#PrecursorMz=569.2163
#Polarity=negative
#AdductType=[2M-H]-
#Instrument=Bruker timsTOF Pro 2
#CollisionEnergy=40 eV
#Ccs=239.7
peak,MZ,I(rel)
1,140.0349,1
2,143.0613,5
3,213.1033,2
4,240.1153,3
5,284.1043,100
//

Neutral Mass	285.1113
Formula	C15H15N3O3
Smiles	O=C(NC1CC(C(=O)O)C1)c1cnn(-c2ccccc2)c1
